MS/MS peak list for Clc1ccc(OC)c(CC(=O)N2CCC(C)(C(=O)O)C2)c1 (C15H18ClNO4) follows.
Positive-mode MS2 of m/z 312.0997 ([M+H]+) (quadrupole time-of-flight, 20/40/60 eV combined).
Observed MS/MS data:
84.081 276 C5H10N+
89.039 110 C7H5+
91.055 47 C7H7+
99.000 60 C5H4Cl+
112.076 181 C6H10NO+
125.016 756 C7H6Cl+
127.031 67 C7H8Cl+
130.087 579 C6H12NO2+
155.026 636 C8H8ClO+
266.095 23 C14H17ClNO2+
312.101 999 C15H19ClNO4+
